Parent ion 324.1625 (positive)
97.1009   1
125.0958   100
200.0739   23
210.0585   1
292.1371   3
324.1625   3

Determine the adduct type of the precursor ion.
[M+H]+
Formula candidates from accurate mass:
C17H25NO3S (-0.9 ppm), C15H19F2N5O (-1.7 ppm), C18H18FN5 (+1.9 ppm), C10H19F6N5 (+2.3 ppm), C10H22FN7O2S (+3.9 ppm); 13 CHNOPSFCl formulas within 5 ppm
Which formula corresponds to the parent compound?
C17H25NO3S
Structure, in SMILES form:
CCc1c(C)sc(NC(=O)C2C(C)(C)C2(C)C)c1C(=O)OC
Instrument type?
Orbitrap ID-X
Collision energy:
15% (normalized)
